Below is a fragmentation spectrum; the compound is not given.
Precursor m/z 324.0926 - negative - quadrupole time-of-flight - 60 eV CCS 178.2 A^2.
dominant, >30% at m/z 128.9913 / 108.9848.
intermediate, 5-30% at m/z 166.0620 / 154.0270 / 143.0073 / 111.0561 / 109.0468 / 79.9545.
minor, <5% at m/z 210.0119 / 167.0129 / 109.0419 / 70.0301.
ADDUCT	[M-H]-
NEUTRAL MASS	325.0993
PRECURSOR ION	C15H16ClFN3O2-
FRAGMENTS	143.0073 C7H5ClF-; 128.9913 C6H3ClF-; 111.0561 C5H7N2O-; 109.0468 C7H6F-; 108.9848 C6H2Cl-
FORMULA	C15H17ClFN3O2
RDBE	8
GROUPS	lactam; urea; benzene ring; piperazine; aryl fluoride; aryl chloride
SMILES	CN1CCN(C(=O)NC2CC2c2ccc(Cl)c(F)c2)CC1=O
